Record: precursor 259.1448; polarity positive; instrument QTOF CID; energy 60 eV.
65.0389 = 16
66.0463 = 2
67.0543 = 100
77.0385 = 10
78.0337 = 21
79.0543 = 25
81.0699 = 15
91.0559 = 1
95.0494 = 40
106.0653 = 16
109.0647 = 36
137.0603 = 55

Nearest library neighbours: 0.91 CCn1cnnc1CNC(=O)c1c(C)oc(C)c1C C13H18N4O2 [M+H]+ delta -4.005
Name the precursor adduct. [M+H]+
Determine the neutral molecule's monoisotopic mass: 258.1368
Molecular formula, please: C15H18N2O2
Main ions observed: 137.0603 C8H9O2+, 95.0494 C6H7O+, 67.0543 C5H7+
Deduced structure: c1ccnc(C(C)NC(=O)c2c(C)oc(C)c2C)c1
